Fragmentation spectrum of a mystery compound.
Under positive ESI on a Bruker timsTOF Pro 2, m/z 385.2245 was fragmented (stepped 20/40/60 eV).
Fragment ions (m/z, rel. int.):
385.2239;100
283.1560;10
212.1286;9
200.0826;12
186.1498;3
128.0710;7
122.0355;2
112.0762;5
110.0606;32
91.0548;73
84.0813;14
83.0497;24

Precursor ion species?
[M+H]+
So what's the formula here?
C21H28N4O3
What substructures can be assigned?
urea, benzene ring, piperidine, pyrazole
SMILES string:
C(=O)(Nc1cnn(Cc2ccccc2)c1)N1CCC(OCC2CCOC2)CC1
